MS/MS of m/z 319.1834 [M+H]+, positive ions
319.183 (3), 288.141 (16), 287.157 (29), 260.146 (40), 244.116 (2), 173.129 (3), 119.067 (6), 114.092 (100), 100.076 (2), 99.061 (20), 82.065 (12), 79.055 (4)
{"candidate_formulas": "C8H24F2N8OS (-0.2 ppm), C10H22N8O4 (-0.9 ppm), C15H24F2N2O3 (+2.0 ppm), C8H21F3N8O2 (+6.8 ppm), C14H26N2O6 (-9.3 ppm); 27 CHNOPSFCl formulas within 10 ppm", "formula": "C15H24F2N2O3", "precursor_ion": "C15H25F2N2O3+", "fragments": "287.157 C14H21F2N2O2+; 260.146 C13H20F2NO2+; 114.092 C6H12NO+", "smiles": "CNC(=O)C1(COC)CCCN1C(=O)C1CCC(F)(F)CC1", "name": "1-(4,4-difluorocyclohexanecarbonyl)-2-(methoxymethyl)-N-methylpyrrolidine-2-carboxamide", "instrument": "Bruker timsTOF Pro 2", "collision_energy": "20/40/60 eV combined", "ccs": "172.8"}
